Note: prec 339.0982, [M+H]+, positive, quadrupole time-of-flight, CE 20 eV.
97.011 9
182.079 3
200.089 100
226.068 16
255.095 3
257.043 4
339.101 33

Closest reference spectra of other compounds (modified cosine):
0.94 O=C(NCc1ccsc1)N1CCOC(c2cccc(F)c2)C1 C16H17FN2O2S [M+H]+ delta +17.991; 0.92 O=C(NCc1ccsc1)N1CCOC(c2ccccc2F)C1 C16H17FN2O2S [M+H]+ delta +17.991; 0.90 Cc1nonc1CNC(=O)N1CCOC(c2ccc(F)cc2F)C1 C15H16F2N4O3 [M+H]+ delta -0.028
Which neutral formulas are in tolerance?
C13H17F3N2O3S (-0.8 ppm), C16H16F2N2O2S (+2.6 ppm), C13H12F2N6O3 (-8.8 ppm), C10H21F2O8P (-9.7 ppm); 98 CHNOPSFCl formulas within 10 ppm
Formula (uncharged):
C16H16F2N2O2S
Predicted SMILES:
O=C(NCc1ccsc1)N1CCOC(c2ccc(F)c(F)c2)C1
